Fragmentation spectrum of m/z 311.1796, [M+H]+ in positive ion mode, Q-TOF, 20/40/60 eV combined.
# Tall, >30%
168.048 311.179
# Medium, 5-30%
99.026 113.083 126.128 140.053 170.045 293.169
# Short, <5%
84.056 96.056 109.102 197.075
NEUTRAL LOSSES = H2O (water) to 293.169
FORMULA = C16H26N2O2S
SMILES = CC(C)Cc1nc(C(=O)N2CCC(O)CC(C)(C)C2)cs1
